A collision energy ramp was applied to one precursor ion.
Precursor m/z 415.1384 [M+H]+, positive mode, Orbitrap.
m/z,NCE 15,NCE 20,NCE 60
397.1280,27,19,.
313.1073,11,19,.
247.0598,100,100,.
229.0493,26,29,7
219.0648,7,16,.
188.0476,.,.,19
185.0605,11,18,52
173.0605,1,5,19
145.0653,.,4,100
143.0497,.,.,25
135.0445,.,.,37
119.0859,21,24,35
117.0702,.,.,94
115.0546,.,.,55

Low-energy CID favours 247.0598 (C13H11O5+), whereas high-energy CID favours 145.0653 (C10H9O+).
Formula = C22H22O8
Class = Lignans, neolignans and related compounds > Lignan lactones > Podophyllotoxins
Np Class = Shikimates and Phenylpropanoids / Lignans / Arylnaphthalene and aryltetralin lignans
Smiles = COc1cc(C2c3cc4c(cc3C(O)C3COC(=O)C23)OCO4)cc(OC)c1OC
Name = podophyllotoxin
Main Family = Berberidaceae
